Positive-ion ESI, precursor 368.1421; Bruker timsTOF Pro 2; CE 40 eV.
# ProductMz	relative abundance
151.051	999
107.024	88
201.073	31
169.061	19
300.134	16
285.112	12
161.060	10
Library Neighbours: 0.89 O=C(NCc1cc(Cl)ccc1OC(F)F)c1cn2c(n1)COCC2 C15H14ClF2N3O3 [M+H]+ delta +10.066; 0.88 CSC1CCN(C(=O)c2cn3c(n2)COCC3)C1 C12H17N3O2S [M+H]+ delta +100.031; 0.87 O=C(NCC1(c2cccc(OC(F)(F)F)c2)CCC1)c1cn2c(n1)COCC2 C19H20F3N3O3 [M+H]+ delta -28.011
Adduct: [M+H]+
Candidate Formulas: C17H19F2N3O4 (+1.3 ppm), C12H23ClFN7OS (-2.5 ppm), C16H22F4NO2P (+6.5 ppm), C16H27Cl2NO4 (+8.5 ppm), C22H19F2NO2 (-9.7 ppm); 88 CHNOPSFCl formulas within 10 ppm
Formula: C17H19F2N3O4
Fragments: 201.073 C10H11F2O2+; 151.051 C7H7N2O2+; 107.024 C5H3N2O+
Smiles: COc1ccc(CCNC(=O)c2cn3c(n2)COCC3)cc1OC(F)F
